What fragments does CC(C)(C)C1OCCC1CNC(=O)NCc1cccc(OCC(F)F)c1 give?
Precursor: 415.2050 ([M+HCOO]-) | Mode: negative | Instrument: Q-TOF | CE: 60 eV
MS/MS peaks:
s [30-100%]: 122.061 [C7H8NO-] / 144.044 [C9H6NO-] / 145.041 [C8H5N2O-]. m [5-30%]: 118.029 [C7H4NO-] / 151.054 / 118.037 / 120.043 / 146.025 [C8H4NO2-] / 146.059 [C9H8NO-] / 145.052.
